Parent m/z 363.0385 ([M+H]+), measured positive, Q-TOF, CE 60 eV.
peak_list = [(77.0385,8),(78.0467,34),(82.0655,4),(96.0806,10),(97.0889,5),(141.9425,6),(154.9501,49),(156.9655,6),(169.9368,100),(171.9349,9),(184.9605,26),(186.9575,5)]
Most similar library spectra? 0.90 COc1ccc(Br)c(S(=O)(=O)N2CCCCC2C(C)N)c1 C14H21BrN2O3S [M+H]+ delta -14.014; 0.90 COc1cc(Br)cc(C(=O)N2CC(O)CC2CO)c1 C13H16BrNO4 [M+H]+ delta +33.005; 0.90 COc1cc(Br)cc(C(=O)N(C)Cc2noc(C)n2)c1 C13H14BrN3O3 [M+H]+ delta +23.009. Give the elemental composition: C13H19BrN2O3S. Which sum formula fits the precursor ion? C13H20BrN2O3S+. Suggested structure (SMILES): COc1ccc(Br)c(S(=O)(=O)N2CCC(CN)CC2)c1.
